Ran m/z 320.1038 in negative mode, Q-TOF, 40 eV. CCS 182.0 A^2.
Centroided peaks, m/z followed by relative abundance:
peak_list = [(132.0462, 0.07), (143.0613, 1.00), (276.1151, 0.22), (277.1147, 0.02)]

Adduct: [M-H]-
Formula: C18H15N3O3
Smiles: O=C(O)Cc1cccc(NC(=O)c2ccc(-n3ccnc3)cc2)c1
